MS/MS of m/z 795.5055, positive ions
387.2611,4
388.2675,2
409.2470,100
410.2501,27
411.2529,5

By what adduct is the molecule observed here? [2M+Na]+. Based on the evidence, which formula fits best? C23H34N2O3. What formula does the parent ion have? C46H68N4NaO6+. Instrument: Bruker timsTOF Pro 2. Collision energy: stepped 20/40/60 eV. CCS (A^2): 279.0.
